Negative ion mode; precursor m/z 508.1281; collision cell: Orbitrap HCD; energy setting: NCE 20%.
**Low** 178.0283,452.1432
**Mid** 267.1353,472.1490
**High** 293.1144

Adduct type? [M+Cl]-. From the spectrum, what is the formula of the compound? C22H19F4N7O. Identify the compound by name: AD80. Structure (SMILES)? CC(C)n1nc(-c2ccc(NC(=O)Nc3cc(C(F)(F)F)ccc3F)cc2)c2c(N)ncnc21.
